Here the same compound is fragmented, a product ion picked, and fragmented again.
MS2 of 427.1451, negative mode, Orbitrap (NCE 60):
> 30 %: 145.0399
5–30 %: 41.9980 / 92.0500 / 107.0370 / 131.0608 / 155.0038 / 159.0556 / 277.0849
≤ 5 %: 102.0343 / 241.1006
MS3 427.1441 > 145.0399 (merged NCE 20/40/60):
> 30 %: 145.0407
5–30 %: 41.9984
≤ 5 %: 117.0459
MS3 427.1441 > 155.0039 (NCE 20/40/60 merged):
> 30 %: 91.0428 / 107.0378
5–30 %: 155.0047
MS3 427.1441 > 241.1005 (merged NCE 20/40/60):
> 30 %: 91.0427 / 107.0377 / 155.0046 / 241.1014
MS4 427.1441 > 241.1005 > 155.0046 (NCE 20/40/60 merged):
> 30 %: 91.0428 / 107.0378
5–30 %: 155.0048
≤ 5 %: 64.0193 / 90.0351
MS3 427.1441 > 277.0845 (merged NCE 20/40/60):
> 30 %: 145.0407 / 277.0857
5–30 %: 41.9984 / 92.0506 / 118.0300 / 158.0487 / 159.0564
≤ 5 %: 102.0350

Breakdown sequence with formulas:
C21H23N4O4S- -(C10H6N2O2)-> C11H17N2O2S- -(C5H12N)-> C6H5NO2S-
C21H23N4O4S- -(C5H12NO2S)-> C16H11N3O2-
Adduct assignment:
[M-H]-
Which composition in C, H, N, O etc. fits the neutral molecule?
C21H24N4O4S
Predicted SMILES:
c1cccc2ncn(CC(=O)Nc3ccc(S(=O)(=O)N(C)CCCC)cc3)c(=O)c12
